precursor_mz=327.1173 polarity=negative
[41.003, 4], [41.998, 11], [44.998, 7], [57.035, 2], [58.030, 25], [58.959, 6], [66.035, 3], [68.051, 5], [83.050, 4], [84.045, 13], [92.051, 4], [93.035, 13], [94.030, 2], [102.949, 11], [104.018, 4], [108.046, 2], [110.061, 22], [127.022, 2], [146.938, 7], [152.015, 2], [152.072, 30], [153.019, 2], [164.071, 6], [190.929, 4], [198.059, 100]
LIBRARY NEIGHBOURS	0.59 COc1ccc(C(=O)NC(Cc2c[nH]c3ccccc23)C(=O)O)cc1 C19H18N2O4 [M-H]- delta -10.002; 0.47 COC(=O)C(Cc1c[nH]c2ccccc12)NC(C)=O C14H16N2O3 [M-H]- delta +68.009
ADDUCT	[M-H]-
FORMULA	C18H20N2O2S
SMILES	c12ccccc1[nH]cc2CSCCC(=O)NCc1ccc(C)o1
NAME	3-[(1H-indol-3-ylmethyl)sulfanyl]-N-[(5-methyl-2-furyl)methyl]propanamide
INSTRUMENT	Orbitrap ID-X, MSn scans merged into one pseudo-MS2
COLLISION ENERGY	merged NCE 20/30/40/60
